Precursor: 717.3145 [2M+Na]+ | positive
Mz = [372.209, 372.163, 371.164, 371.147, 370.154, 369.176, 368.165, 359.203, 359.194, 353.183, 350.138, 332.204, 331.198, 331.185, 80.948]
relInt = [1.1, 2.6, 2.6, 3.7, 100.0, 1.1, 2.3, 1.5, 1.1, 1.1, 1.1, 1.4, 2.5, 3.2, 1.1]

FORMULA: C21H21N3O2
INSTRUMENT: Bruker timsTOF Pro 2
COLLISION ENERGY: 40 eV
CCS: 262.6
